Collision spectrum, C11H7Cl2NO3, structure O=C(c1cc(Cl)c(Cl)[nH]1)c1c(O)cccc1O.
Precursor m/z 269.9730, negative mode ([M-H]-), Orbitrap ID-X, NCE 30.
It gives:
135.0080; 100 (C7H3O3-)
269.9720; 79 (C11H6Cl2NO3-)
133.9562; 65 (C4H2Cl2N-)
109.0288; 64 (C6H5O2-)
233.9952; 39 (C11H5ClNO3-)
225.9821; 25 (C10H6Cl2NO-)
91.0182; 4 (C6H3O-)
